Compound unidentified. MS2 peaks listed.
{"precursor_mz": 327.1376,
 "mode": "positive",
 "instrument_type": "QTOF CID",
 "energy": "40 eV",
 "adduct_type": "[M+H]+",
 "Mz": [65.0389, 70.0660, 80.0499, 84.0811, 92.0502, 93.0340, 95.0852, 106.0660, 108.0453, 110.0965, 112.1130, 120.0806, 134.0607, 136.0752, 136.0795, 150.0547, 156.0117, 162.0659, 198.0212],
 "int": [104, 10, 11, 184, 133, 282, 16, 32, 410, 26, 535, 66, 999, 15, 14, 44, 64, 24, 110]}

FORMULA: C15H22N2O4S
SMILES: CC(=O)Nc1ccc(S(=O)(=O)N2CCCCC2C(C)O)cc1
